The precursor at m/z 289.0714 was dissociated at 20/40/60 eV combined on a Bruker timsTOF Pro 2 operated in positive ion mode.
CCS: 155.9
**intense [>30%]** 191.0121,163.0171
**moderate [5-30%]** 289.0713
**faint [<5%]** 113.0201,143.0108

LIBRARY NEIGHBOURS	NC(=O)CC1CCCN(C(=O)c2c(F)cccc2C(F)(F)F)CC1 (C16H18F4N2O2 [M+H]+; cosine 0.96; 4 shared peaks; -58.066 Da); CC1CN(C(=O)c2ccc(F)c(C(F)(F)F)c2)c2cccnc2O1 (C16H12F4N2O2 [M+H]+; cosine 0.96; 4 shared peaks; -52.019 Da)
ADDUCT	[M+H]+
NEUTRAL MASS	288.0634
CANDIDATE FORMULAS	C11H8F4N4O (+2.4 ppm), C11H11F3N4S (-5.3 ppm), C13H9FN4O3 (-6.1 ppm), C8H15ClF2N4OS (+6.3 ppm), C7H15Cl2FN6O (-9.4 ppm); 51 CHNOPSFCl formulas within 10 ppm
FORMULA	C11H8F4N4O
SMILES	Cc1nc(NC(=O)c2ccc(F)cc2C(F)(F)F)n[nH]1
